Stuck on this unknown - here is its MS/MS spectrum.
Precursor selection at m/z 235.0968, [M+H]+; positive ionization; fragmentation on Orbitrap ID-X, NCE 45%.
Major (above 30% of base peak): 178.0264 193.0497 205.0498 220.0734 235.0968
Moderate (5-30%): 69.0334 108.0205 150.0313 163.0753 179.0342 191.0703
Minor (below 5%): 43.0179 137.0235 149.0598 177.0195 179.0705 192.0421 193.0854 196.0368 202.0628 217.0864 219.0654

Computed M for [M+H]+: 235.0968 - 1.0073 = 234.0895
Q: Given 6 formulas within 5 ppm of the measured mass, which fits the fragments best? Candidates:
C13H14O4 +1.3 ppm, 98%
C6H14N6O2S -1.6 ppm, 7%
C11H16F2OS +2.3 ppm, 94%
C10H15FO5 -3.5 ppm, 5%
C8H15ClN4O2 +5.0 ppm, 5%
The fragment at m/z 108.0205 argues against C11H16F2OS, since only C13H14O4 gives a fit, namely C6H4O2+.
Fragment-based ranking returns C13H14O4; error = +1.3 ppm, RDBE = 7.
Product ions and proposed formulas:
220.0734 C12H12O4+, loss of a methyl radical (CH3)
205.0498 C11H9O4+, loss of C2H6
193.0497 C10H9O4+, loss of C3H6
191.0703 C11H11O3+, loss of C2H4O
179.0342 C9H7O4+, loss of C4H8
178.0264 C9H6O4+, loss of C4H9
150.0313 C8H6O3+, loss of C5H9O
108.0205 C6H4O2+, loss of C7H11O2
69.0334 C4H5O+, loss of C9H10O3
Proposed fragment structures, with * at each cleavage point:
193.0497 *Oc1c2c(cc(OC)c1C(*)=O)OCC2
69.0334 *C(=O)CC(*)C
Thus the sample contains Antibiotic LL-D253gamma (C13H14O4), drawn as COc1cc2c(c3c1C(=O)CC(C)O3)CCO2.
